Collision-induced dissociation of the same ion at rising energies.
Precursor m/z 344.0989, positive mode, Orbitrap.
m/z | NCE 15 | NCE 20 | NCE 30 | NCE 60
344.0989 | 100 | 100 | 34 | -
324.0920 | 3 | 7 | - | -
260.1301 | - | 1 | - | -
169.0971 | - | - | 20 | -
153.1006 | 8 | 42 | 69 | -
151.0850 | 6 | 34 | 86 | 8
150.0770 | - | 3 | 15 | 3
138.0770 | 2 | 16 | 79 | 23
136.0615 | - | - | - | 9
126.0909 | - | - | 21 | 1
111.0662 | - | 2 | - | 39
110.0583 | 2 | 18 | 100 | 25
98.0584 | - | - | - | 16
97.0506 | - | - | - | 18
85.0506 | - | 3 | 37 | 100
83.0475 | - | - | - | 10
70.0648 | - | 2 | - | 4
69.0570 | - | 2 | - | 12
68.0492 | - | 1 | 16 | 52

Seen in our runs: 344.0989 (C13H16F2N5O2S+) tops the low-energy scan, 85.0506 (C2H5N4+) tops the high-energy scan.
adduct: [M+H]+
fragments: 153.1006 C6H11N5+, 151.0850 C6H9N5+, 150.0770 C6H8N5+, 138.0770 C5H8N5+, 111.0662 C4H7N4+, 110.0583 C4H6N4+, 98.0584 C3H6N4+, 97.0506 C3H5N4+
formula: C13H15F2N5O2S
smiles: O=S(=O)(c1cccc(C(F)F)c1)N1CCN(c2ncn[nH]2)CC1
